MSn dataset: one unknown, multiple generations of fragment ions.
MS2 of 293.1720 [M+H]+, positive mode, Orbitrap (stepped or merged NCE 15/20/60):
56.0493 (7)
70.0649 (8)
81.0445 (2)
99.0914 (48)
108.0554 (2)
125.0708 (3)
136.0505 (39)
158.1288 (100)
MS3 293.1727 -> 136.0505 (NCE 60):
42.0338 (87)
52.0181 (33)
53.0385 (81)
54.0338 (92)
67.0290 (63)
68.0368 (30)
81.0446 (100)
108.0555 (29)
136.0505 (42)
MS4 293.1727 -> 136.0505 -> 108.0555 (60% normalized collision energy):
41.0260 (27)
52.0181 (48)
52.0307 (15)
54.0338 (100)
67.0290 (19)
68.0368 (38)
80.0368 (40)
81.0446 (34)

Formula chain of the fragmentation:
C13H21N6O2+ -(C7H15N3O)-> C6H6N3O+ -(CO)-> C5H6N3+
Q: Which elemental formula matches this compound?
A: C13H20N6O2
Q: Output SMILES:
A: C1CN(CC(=O)NC)CCN1C(=O)Nc1ccnnc1C
